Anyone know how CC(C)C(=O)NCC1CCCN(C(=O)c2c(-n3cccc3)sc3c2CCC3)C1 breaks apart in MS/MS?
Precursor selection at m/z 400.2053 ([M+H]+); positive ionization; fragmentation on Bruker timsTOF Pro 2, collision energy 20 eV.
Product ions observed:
#1 400.207 [0.90]
#2 330.165 [0.06]
#3 313.138 [0.07]
#4 216.049 [1.00]
#5 211.145 [0.05]
#6 185.166 [0.17]
#7 167.156 [0.16]
#8 141.103 [0.07]
Collision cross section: 196.8
